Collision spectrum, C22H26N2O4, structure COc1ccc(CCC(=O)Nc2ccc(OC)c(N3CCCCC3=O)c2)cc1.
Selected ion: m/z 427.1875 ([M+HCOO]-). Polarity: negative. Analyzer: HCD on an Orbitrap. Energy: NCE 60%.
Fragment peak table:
strong (>30%): 44.9977 231.0766 [C12H11N2O3-]
medium (5-30%): 322.1440 [C20H20NO3-]
